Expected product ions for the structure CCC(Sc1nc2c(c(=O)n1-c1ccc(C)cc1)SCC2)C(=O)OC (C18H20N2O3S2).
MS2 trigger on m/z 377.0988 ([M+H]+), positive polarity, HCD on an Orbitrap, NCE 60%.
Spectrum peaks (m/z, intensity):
54.0338[32]|59.0491[32] C3H7O+|100.0215[85]|118.0651[55]
128.0164[93]|141.9780[32]|145.0192[52]|150.0372[66]
161.0294[38]|168.0478[66]|169.9730[99] C6H4NOS2+|187.0325[35] C10H7N2S+
216.0479[43]|217.0557[35]|218.0634[81]|243.0586[100] C13H11N2OS+
